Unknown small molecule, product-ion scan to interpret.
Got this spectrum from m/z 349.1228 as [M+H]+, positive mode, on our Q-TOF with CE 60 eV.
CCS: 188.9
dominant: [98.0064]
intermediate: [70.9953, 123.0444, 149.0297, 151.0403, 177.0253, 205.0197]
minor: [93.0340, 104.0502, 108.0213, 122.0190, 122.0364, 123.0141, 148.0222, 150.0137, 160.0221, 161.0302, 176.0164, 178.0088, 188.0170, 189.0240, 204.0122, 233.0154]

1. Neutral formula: C17H20N2O4S
2. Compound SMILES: C(NC(=O)c1ccc(OCc2cscn2)c(OC)c1)C1CCCO1
3. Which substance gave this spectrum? 3-methoxy-N-[(oxolan-2-yl)methyl]-4-[(1,3-thiazol-4-yl)methoxy]benzamide
